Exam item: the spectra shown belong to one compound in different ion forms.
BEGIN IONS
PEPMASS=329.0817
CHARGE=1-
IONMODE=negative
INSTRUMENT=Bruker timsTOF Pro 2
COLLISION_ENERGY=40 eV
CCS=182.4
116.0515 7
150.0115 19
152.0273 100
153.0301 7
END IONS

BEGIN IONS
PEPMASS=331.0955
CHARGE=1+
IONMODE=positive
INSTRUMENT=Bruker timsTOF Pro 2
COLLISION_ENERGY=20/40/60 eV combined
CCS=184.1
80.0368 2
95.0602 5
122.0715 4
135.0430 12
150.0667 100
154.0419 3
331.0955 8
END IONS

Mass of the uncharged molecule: 330.0890 from 329.0817 as [M-H]-, 330.0882 from 331.0955 as [M+H]+.
Neutral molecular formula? C16H15ClN4O2. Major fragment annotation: from the [M+H]+ precursor, 150.0667 C7H8N3O+, 122.0715 C6H8N3+, 95.0602 C5H7N2+. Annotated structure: C1Cc2cc(Cl)ccc2N1C(=O)C(=O)Nc1cnc(CC)nc1.
